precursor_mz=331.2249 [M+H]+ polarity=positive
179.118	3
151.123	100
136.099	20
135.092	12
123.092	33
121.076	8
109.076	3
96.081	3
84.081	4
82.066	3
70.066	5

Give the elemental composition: C17H26N6O. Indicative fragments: 70.066 = pyrrolinium (proline/pyrrolidine immonium). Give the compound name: 2-(3,5-diethyl-1-methyl-1H-pyrazol-4-yl)-1-[(2S)-2-[(1H-1,2,3-triazol-1-yl)methyl]pyrrolidin-1-yl]ethan-1-one. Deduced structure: CCc1nn(C)c(CC)c1CC(=O)N1CCCC1Cn1ccnn1. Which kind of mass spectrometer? Bruker timsTOF Pro 2. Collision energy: 60 eV. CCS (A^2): 173.9.
